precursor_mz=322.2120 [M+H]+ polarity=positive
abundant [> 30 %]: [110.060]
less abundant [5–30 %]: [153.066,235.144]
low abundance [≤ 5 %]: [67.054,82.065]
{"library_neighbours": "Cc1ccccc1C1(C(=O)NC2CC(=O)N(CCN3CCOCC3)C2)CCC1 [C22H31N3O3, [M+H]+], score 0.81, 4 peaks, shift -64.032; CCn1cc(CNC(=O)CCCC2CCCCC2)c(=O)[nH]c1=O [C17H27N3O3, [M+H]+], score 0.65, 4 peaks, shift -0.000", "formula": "C17H27N3O3", "fragments": "235.144 C13H19N2O2+; 153.066 C7H9N2O2+; 110.060 C6H8NO+", "smiles": "O=C(NCC(c1ccco1)N1CCOCC1)NC1CCCCC1", "instrument": "Orbitrap ID-X", "collision_energy": "30% (normalized)"}
